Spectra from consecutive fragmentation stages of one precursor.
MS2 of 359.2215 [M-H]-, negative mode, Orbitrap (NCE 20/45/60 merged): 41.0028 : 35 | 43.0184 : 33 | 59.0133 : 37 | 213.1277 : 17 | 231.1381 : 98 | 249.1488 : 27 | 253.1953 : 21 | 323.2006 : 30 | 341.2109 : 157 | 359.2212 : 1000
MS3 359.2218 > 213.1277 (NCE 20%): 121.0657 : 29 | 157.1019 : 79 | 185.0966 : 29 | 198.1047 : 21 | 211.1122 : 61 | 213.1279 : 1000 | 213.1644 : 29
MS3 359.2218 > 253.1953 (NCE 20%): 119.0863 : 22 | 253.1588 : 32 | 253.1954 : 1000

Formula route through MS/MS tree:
C22H31O4- -(C7H14O3)-> C15H17O-
C22H31O4- -(C3H6O4)-> C19H25-
1. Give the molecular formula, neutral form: C22H32O4
2. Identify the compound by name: Iloprost
3. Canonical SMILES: CC#CCC(C)C(O)C=CC1C(O)CC2CC(=CCCCC(=O)O)CC21
